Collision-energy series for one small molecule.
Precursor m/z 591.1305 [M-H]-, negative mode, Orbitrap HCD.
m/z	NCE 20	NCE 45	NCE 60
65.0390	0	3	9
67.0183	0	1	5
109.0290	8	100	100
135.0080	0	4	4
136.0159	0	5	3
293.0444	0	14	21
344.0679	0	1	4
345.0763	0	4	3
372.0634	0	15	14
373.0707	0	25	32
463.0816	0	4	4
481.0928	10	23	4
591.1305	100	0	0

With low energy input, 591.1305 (C34H23O10-) is the prominent product ion; with high energy input, 109.0290 (C6H5O2-) is.
{"formula": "C34H24O10", "class": "2-arylbenzofuran flavonoids", "smiles": "CC12CC(c3ccc(O)cc3O1)C13OC1(c1ccc(O)cc1O)Oc1cc(-c4cc5ccc(O)cc5o4)cc(O)c1C3C2=O", "name": "Mulberrofuran q"}
